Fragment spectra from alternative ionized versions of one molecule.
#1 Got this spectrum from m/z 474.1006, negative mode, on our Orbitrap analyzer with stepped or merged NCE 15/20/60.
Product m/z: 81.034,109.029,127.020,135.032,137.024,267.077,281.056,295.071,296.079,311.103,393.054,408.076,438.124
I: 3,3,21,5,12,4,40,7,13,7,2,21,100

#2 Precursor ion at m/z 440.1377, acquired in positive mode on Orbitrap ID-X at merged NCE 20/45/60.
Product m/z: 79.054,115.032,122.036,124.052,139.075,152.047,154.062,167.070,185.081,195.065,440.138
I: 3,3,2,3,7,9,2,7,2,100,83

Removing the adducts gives 439.1312 from 474.1006 as [M+Cl]-, 439.1304 from 440.1377 as [M+H]+.
1. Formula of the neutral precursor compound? C21H21N5O4S
2. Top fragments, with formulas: from the [M+H]+ precursor, 195.065 C10H11O4+; 167.070 C9H11O3+; 152.047 C8H8O3+; 139.075 C8H11O2+; 79.054 C6H7+
3. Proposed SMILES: CCc1nnc2sc(-c3ccc(NC(=O)c4cc(OC)c(OC)c(OC)c4)cc3)nn12
